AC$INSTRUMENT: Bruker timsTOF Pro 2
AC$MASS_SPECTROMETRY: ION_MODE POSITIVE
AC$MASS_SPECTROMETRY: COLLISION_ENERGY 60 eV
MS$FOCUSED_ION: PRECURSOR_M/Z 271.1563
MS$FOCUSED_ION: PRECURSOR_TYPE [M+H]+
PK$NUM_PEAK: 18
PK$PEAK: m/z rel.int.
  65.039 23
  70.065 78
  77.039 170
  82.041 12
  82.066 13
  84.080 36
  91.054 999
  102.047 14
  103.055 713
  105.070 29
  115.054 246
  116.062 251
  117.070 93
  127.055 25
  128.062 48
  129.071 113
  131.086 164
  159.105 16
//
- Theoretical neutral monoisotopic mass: 270.1481
- Can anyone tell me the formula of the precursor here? C15H19N4O+
- Key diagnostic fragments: 91.054 = benzyl/tropylium, 84.080 = tetrahydropyridinium (piperidine type), 77.039 = phenyl
- Neutral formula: C15H18N4O
- Note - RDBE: 9
- Identify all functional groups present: amide; benzene ring; piperidine
- Annotation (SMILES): O=C(Cn1cncn1)N1CCC(c2ccccc2)CC1
